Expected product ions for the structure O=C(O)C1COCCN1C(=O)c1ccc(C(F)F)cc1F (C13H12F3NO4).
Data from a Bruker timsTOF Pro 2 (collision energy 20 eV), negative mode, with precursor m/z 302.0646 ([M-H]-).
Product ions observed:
strong (>30%): 145.027 [C7H4F3-] 189.017 208.058 [C11H8F2NO-] 238.069 [C12H10F2NO2-]
medium (5-30%): 188.052 [C11H7FNO-] 194.042 [C10H6F2NO-] 302.064 [C13H11F3NO4-]
weak (<5%): 125.021 [C7H3F2-] 195.026 [C10H5F2O2-]
CCS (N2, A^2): 165.3
